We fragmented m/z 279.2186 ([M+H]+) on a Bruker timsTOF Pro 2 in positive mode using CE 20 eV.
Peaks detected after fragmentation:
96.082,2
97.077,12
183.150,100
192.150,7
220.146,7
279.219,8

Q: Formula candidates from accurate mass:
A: C15H26N4O (+2.4 ppm), C14H31ClN2O (-4.2 ppm), C14H30O5 (+7.2 ppm); 7 CHNOPSFCl formulas within 10 ppm
Q: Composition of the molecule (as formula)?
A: C15H26N4O
Q: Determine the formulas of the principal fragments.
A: 192.150 C11H18N3+; 183.150 C10H19N2O+; 97.077 C5H9N2+
Q: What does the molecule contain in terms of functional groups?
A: amide; tertiary amine; piperidine; imidazole
Q: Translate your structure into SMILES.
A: CCCNC(=O)CN1CCCCC1c1nccn1CC
